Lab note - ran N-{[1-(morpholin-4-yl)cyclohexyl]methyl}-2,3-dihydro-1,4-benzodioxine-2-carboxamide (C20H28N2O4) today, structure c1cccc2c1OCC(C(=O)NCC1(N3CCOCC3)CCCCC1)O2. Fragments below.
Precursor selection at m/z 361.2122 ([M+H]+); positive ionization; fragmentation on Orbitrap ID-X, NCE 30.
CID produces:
88.075(799) C4H10NO+
95.085(202) C7H11+
180.065(147) C9H10NO3+
192.065(263) C10H10NO3+
274.143(999) C16H20NO3+
361.211(158) C20H29N2O4+
